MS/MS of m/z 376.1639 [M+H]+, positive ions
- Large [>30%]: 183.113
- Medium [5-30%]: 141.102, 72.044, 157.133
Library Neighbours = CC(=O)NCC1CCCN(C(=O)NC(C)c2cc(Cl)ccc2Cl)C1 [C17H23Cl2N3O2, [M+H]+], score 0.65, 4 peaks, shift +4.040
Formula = C17H21F4N3O2
Smiles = CC(=O)NCC1CCN(C(=O)NCc2ccc(F)cc2C(F)(F)F)CC1
Instrument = Orbitrap ID-X
Collision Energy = 30% (normalized)
